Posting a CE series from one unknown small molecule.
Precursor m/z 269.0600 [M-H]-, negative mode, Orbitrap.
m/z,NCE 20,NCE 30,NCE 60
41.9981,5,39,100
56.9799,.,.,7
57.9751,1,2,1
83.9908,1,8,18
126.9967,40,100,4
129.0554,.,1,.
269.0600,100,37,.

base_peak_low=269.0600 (C11H13N2O4S-); base_peak_high=41.9981 (CNO-)
Q: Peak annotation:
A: 126.9967 C4H3N2OS-, 83.9908 C3H2NS-, 41.9981 CNO-
Q: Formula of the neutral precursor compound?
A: C11H14N2O4S
Q: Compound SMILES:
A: O=C(NCC1(C(=O)O)CCOCC1)c1cscn1
